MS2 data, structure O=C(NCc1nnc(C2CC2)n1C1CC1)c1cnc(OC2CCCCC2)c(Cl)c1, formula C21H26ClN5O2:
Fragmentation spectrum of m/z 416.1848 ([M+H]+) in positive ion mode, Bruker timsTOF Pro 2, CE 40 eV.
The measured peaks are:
110.0717   3 [C5H8N3+]
122.0717   22 [C6H8N3+]
127.9903   2 [C5H3ClNO+]
134.0716   2 [C7H8N3+]
137.0826   6 [C6H9N4+]
150.1030   8 [C8H12N3+]
155.9850   56 [C6H3ClNO2+]
162.1029   66 [C9H12N3+]
170.0371   5 [C8H9ClNO+]
179.1296   100 [C9H15N4+]
196.0166   5 [C9H7ClNO2+]
334.1070   53 [C15H17ClN5O2+]
Ion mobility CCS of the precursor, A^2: 215.5
